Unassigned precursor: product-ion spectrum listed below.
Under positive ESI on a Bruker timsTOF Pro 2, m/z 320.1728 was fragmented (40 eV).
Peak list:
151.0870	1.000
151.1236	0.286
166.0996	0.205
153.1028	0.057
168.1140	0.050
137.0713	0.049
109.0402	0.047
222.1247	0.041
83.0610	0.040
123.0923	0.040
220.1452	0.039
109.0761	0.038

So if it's [M+H]+, the molecule itself is 320.1728 - 1.0073 = 319.1655 Da.
Q: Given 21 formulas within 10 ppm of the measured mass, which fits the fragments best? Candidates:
C12H22FN5O4 -0.2 ppm, 96%
C13H26N3O4P -1.8 ppm, 94%
C15H21N5O3 +3.4 ppm, 98%
C9H22N9O2P +6.6 ppm, 96%
Taking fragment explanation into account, C15H21N5O3 ranks highest (+3.4 ppm; RDBE 8).
Which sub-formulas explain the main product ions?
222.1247 C11H16N3O2+, loss of C4H6N2O
168.1140 C8H14N3O+, loss of C7H8N2O2
166.0996 C8H12N3O+, loss of C7H10N2O2
153.1028 C8H13N2O+, loss of C7H9N3O2
151.0870 C8H11N2O+, loss of C7H11N3O2
137.0713 C7H9N2O+, loss of C8H13N3O2
109.0402 C5H5N2O+, loss of C10H17N3O2
Interpreted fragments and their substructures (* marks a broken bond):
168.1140 *NC(=O)c1cc(C(C)C)nn1C
166.0996 *NC(=O)c1cc(C(C)C)nn1C
153.1028 *C(=O)c1cc(C(C)C)nn1C
151.0870 *C(=O)c1cc(C(C)C)nn1C
The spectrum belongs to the C15H21N5O3 compound CC(C)c1cc(C(=O)NC2COCC2Oc2cn[nH]c2)n(C)n1.
